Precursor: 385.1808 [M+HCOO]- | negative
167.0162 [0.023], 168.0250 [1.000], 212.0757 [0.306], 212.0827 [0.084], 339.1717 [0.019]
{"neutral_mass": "340.1821", "candidate_formulas": "C17H28N2O3S (+1.6 ppm), C16H33ClO3S (-3.8 ppm), C9H25ClN10O2 (-7.2 ppm), C14H24N6O4 (-9.7 ppm); 40 CHNOPSFCl formulas within 10 ppm", "formula": "C17H28N2O3S", "fragments": "212.0757 C10H14NO2S-; 168.0250 C8H8O2S-", "rdbe": "5", "smiles": "CC(C(=O)NC(C)C(C)(C)C)c1ccc(S(=O)(=O)N(C)C)cc1", "instrument": "Bruker timsTOF Pro 2", "collision_energy": "40 eV", "ccs": "191.4"}
